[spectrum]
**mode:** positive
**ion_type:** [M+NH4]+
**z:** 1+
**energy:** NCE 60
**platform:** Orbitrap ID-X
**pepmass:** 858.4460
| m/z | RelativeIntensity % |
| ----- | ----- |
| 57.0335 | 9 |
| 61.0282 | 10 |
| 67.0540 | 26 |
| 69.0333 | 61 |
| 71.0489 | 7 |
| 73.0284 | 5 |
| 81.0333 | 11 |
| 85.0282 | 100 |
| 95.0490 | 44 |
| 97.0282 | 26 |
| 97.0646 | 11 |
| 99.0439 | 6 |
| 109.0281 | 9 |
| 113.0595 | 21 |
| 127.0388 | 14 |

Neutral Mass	840.4144
Fragments	95.0490 C6H7O+; 85.0282 C4H5O2+; 69.0333 C4H5O+
Formula	C42H64O17
Rdbe	11
Class	Steroids and steroid derivatives / Steroidal glycosides
Smiles	COC1CC(OC2CCC3(C)C(=CCC4C3CCC3(C)C(C5=CC(=O)OC5)CCC43O)C2)OC(C)C1OC1OC(COC2OC(CO)C(O)C(O)C2O)C(O)C(O)C1O
